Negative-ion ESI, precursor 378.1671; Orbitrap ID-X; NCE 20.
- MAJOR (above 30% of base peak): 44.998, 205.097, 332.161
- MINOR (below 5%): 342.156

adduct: [M+HCOO]-
formula: C17H23N3O4
fragments: 332.161 C17H22N3O4-, 205.097 C11H13N2O2-, 44.998 CHO2-
groups: methoxy, urea, carbamate, benzene ring
smiles: COC(=O)N1CCc2ccc(NC(=O)NC3CCOCC3)cc2C1
